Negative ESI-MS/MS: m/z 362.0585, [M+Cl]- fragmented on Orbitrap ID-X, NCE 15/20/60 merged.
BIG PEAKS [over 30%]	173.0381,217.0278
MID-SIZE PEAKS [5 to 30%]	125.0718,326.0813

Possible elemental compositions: C8H16Cl2FN9 (+0.4 ppm), C13H17N3O5S (+0.6 ppm), C14H10FN7O2 (+3.4 ppm), C15H19Cl2N3O (-4.3 ppm), C8H17F4N3O4S (+4.6 ppm); 35 CHNOPSFCl formulas within 5 ppm
Formula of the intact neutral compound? C13H17N3O5S
Fragment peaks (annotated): 326.0813 C13H16N3O5S-, 125.0718 C6H9N2O-
Neutral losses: ClH (hydrogen chloride) to 326.0813
From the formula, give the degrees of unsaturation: 7
Detected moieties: ester; sulfonamide
Structure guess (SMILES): CCN1C=C(C(=O)OCc2c(C)noc2C)C(C)=NS1(=O)=O
Molecule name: (3,5-DIMETHYL-4-ISOXAZOLYL)METHYL 2-ETHYL-5-METHYL-2H-1,2,6-THIADIAZINE-4-CARBOXYLATE 1,1-DIOXIDE
